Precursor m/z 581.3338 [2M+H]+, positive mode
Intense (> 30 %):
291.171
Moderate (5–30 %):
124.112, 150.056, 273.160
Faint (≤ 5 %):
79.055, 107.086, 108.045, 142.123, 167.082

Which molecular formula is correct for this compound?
C16H22N2O3
Product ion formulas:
291.171 C16H23N2O3+, 273.160 C16H21N2O2+, 124.112 C8H14N+
Functional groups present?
amide, alcohol, pyridine, pyrrolidine
Any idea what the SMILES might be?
C(=O)(CCc1ccc(=O)[nH]c1)N1CCC(O)C12CCCC2
Which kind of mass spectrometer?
Bruker timsTOF Pro 2
Collision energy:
20/40/60 eV combined
Collision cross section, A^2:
227.9
